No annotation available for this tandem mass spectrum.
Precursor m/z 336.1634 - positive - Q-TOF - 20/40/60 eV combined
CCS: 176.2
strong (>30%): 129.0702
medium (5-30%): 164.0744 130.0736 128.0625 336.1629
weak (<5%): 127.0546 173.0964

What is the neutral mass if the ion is [M+H]+? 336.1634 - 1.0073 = 335.1561 Da.
Taking C18H25NO3S from the 38 candidates at 10 ppm (+1.8 ppm error, RDBE 7).
Going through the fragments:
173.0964 C12H13O+, loss of C6H13NO2S
164.0744 C6H14NO2S+, loss of C12H12O
129.0702 C10H9+, loss of C8H17NO3S
128.0625 C10H8+, loss of C8H18NO3S
127.0546 C10H7+, loss of C8H19NO3S
Note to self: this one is CC1CN(C(=O)CC2CCc3ccccc3C2)CCS(=O)(=O)C1, C18H25NO3S.
The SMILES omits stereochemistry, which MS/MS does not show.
